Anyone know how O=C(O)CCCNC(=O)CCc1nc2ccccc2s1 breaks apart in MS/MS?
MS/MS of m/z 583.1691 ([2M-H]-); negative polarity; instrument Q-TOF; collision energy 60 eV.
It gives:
84.0470:4[C4H6NO-] 102.0564:100[C4H8NO2-] 124.0211:11 134.0059:46[C7H4NS-] 188.0187:11[C10H6NOS-] 205.0443:26[C10H9N2OS-]
Collision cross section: 233.8
